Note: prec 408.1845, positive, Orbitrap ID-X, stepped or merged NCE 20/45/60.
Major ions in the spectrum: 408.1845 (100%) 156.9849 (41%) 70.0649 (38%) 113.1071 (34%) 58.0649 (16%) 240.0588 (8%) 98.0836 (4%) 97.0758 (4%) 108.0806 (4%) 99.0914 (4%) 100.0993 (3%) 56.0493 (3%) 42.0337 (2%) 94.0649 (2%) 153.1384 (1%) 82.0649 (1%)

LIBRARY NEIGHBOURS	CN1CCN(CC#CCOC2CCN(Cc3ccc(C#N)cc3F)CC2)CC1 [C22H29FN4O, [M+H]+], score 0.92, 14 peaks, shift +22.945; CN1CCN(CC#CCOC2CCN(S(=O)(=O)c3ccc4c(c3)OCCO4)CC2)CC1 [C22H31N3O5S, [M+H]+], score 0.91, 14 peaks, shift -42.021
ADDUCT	[M+H]+
NEUTRAL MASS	407.1776
FORMULA	C21H27ClFN3O2
GROUPS	amide; tertiary amine; benzene ring; piperidine; piperazine; aryl fluoride; aryl chloride
SMILES	CN1CCN(CC#CCOC2CCN(C(=O)c3c(F)cccc3Cl)CC2)CC1
